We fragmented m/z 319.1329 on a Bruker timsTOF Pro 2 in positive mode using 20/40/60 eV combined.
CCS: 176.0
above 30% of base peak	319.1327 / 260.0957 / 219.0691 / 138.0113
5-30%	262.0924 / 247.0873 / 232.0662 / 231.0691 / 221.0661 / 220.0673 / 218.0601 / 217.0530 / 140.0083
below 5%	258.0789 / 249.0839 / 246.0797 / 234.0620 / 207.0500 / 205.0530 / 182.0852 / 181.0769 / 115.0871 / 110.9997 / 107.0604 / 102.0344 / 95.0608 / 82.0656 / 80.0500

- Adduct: [M+H]+
- What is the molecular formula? C16H19ClN4O
- SMILES: O=C(CN(C)Cc1cc(C)nc(-c2ccc(Cl)cc2)n1)NC
